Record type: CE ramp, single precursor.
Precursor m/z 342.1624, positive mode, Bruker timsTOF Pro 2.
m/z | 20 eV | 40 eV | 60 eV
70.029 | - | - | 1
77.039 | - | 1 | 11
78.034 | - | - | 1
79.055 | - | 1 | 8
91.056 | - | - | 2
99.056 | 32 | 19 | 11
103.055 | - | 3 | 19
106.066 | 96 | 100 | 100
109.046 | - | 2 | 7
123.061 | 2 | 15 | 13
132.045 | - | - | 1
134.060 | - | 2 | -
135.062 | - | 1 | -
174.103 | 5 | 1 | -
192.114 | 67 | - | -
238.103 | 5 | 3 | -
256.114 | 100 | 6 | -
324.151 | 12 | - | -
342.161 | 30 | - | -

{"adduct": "[M+H]+", "fragments": "324.151 C19H19FN3O+; 256.114 C16H15FNO+; 123.061 C8H8F+; 99.056 C4H7N2O+; 77.039 C6H5+", "formula": "C19H20FN3O2", "smiles": "O=C(CCc1cccc(F)c1)Nc1ccccc1CN1CCNC1=O"}
